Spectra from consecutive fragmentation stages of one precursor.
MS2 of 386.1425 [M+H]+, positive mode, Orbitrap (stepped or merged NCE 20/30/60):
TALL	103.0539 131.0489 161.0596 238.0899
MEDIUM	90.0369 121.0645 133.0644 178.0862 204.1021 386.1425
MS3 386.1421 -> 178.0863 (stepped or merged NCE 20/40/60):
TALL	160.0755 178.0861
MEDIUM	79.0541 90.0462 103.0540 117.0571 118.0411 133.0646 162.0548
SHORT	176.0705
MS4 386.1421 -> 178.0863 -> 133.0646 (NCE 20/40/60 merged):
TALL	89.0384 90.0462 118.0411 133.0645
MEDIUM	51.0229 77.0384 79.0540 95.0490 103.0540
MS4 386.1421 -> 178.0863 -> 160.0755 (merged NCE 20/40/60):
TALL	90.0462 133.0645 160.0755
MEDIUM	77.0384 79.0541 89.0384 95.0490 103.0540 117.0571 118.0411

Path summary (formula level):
C21H24NO4S+ -(C11H12O2S)-> C10H12NO2+ -(CH3NO)-> C9H9O+
C21H24NO4S+ -(C11H12O2S)-> C10H12NO2+ -(H2O)-> C10H10NO+
Provide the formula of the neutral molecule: C21H23NO4S
Enter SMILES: COc1ccccc1CC(=O)N1CCSC(c2ccc3c(c2)OCO3)CC1
